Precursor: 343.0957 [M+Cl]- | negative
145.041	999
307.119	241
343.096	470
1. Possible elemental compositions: C12H17ClN8 (-0.6 ppm), C17H16N4O2 (-3.3 ppm), C11H21ClN4O4 (+3.8 ppm); 18 CHNOPSFCl formulas within 5 ppm
2. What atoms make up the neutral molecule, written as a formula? C17H16N4O2
3. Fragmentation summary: 307.119 C17H15N4O2-; 145.041 C8H5N2O-
4. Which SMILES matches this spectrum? O=C(NCCCn1cnc2ccccc2c1=O)c1ccncc1
5. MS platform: Orbitrap ID-X, MSn scans merged into one pseudo-MS2
6. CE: stepped or merged NCE 15/20/40/60
